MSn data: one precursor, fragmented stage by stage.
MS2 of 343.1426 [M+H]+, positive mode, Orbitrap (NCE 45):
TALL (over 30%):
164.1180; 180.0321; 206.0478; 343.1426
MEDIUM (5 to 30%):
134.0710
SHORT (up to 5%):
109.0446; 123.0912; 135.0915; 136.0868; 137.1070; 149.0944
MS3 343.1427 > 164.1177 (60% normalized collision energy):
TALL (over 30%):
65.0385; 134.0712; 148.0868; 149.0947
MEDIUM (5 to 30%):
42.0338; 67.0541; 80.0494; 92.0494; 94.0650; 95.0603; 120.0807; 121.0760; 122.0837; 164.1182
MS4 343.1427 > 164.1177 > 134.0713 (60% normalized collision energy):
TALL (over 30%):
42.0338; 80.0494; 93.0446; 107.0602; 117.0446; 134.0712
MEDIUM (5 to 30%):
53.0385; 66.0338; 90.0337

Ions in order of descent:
C17H20ClN6+ -(C8H6ClN3)-> C9H14N3+ -(C2H6)-> C7H8N3+
- Molecular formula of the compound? C17H19ClN6
- Structure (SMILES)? CCc1c(C)ncnc1N1CCN(c2ncc(C#N)cc2Cl)CC1
